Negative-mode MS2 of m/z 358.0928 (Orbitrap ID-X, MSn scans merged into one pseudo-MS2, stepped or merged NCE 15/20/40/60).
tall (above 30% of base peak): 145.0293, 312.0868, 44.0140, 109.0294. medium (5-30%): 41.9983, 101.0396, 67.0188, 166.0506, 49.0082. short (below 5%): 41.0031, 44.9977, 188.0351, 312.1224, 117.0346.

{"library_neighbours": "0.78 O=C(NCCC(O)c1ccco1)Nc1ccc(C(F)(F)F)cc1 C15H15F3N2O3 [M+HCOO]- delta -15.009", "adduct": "[M+HCOO]-", "formula": "C17H15NO5", "fragments": "312.0868 C17H14NO5-; 145.0293 C9H5O2-; 109.0294 C6H5O2-; 44.0140 CH2NO-; 41.9983 CNO-", "neutral_losses": "CH2O2 (formic acid from the adduct) to 312.0868", "diagnostic_ions": "41.9983 = cyanate", "rdbe": "11", "smiles": "O=C(NCCC(O)c1ccco1)c1cc(=O)c2ccccc2o1"}
